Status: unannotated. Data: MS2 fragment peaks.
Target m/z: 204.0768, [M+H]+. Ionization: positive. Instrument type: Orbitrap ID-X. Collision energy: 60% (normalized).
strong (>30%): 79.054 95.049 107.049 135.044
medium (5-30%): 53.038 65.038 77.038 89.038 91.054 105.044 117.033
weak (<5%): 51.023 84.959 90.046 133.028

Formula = C10H9N3O2
Smiles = O=C(O)c1cccc(Cn2cncn2)c1
